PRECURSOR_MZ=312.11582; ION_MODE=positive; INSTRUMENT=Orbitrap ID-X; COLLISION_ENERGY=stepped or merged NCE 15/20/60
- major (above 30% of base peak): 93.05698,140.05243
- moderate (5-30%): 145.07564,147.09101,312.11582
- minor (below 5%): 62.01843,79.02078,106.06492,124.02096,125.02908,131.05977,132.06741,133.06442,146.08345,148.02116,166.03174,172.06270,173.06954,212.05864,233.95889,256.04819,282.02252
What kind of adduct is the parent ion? [M+H]+
What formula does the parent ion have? C17H18N3OS+
Annotate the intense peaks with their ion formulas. 147.09101 C9H11N2+; 140.05243 C7H10NS+; 93.05698 C6H7N+
Write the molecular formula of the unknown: C17H17N3OS
Anyone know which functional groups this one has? urea, thioether, benzene ring, indole
Putative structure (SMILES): c12ccccc1c(NC(=O)Nc1ccccc1SC)cn2C
